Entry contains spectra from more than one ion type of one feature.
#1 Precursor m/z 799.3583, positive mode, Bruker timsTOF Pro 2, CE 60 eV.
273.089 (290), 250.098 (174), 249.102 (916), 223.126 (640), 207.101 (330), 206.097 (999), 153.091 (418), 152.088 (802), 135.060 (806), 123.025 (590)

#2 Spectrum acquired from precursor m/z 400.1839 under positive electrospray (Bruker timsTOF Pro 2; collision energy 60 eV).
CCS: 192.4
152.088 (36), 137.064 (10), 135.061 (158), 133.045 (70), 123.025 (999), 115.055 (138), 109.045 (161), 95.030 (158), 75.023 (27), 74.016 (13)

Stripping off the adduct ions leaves 399.1755 from 799.3583 as [2M+H]+; 399.1766 from 400.1839 as [M+H]+.
Q: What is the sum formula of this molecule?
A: C22H23F2N3O2
Q: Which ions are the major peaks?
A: from the [2M+H]+ precursor, 135.060 C9H8F+
Q: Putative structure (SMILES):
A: O=C(NC1CCN(C(=O)c2ccccc2F)CC1)NC1CC1c1cccc(F)c1
